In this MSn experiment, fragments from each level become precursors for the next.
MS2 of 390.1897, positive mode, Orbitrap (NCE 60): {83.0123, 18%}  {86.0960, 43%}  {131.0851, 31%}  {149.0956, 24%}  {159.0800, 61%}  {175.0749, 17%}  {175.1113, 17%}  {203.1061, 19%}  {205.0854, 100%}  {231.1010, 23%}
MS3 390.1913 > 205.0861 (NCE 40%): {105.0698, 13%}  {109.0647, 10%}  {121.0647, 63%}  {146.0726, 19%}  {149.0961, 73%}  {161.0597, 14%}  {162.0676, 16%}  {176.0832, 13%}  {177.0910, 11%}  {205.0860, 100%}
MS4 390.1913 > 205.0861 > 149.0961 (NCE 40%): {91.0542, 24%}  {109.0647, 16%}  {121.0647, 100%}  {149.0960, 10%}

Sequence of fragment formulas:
C21H28NO6+ -(C9H15NO3)-> C12H13O3+ -(C2O2)-> C10H13O+
ADDUCT: [M+H]+
FORMULA: C21H27NO6
SMILES: Cc1c(C)c2ccc(OC(C)C(=O)NC(CC(C)C)C(=O)O)c(C)c2oc1=O
